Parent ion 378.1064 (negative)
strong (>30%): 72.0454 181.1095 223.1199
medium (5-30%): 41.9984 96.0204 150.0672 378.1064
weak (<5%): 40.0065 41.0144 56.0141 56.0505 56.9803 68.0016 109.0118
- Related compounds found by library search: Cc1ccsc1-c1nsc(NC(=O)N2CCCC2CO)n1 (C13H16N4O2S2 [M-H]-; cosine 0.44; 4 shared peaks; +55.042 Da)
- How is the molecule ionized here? [M-H]-
- Possible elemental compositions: C16H21N5O2S2 (0.0 ppm), C12H24ClF2N3O4S (-1.9 ppm), C13H25ClF2NO5P (+2.6 ppm), C13H28ClFNO4PS (-3.3 ppm), C11H21F3N3O6P (+4.4 ppm); 66 CHNOPSFCl formulas within 5 ppm
- MolecularFormula: C16H21N5O2S2
- Looking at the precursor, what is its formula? C16H20N5O2S2-
- Assign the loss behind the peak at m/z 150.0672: C9H12N2OS2
- Calculate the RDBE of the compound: 9
- What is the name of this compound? 4-(N-methylacetamido)-N-[3-(3-methylthiophen-2-yl)-1,2,4-thiadiazol-5-yl]piperidine-1-carboxamide
- Structural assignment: CC(=O)N(C)C1CCN(C(=O)Nc2nc(-c3sccc3C)ns2)CC1
- Instrument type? Orbitrap ID-X, MSn scans merged into one pseudo-MS2
- Energy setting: NCE 20/40/45/60 merged
